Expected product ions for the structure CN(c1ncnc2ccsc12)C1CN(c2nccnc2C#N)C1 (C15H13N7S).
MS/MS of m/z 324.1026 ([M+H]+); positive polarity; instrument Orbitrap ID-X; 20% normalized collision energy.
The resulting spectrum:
324.1024 (100), 192.0589 (17), 159.0665 (3), 151.0322 (2)
